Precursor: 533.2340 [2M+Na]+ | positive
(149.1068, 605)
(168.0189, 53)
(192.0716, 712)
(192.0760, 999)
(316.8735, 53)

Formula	C11H17N3O4
Fragments	192.0760 C9H10N3O2+
Smiles	COCCC(=O)Nc1cnn(C(C)(C)C(=O)O)c1
Name	2-[4-(3-methoxypropanamido)-1H-pyrazol-1-yl]-2-methylpropanoic acid
Instrument	Bruker timsTOF Pro 2
Collision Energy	60 eV
Ccs	218.6
